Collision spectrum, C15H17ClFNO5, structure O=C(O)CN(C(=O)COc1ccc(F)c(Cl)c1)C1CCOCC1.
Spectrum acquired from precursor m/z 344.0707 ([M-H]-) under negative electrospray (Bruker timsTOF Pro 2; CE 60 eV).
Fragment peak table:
**LARGE (above 30% of base peak)** 109.0101 [C6H2FO-], 144.9861 [C6H3ClFO-]
**MEDIUM (5-30%)** 89.0040
**SMALL (below 5%)** 184.9800
CCS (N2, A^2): 179.6
